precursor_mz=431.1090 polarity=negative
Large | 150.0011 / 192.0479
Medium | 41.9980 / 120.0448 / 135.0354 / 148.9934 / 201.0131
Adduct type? [M-H]-. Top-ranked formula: C21H24N2O4S2. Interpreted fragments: 192.0479 C10H10NOS-, 150.0011 C7H4NOS-, 148.9934 C7H3NOS-, 120.0448 C7H6NO-, 41.9980 CNO-. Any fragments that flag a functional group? 41.9980 = cyanate. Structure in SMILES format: CCOC(=O)c1c(NC(=S)NC(=O)c2ccccc2)sc2c1CC(C(C)C)OC2. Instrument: Orbitrap ID-X. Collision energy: NCE 60%.
